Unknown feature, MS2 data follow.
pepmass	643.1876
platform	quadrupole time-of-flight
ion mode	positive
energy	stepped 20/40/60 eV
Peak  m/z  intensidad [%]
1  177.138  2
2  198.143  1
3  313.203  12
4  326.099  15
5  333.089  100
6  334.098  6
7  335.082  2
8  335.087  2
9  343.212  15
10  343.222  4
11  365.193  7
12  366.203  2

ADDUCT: [2M+Na]+
NEUTRAL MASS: 310.0987
FORMULA: C14H18N2O4S
SMILES: CC1CN(S(=O)(=O)c2ccc3c(c2)CCO3)CC1C(N)=O
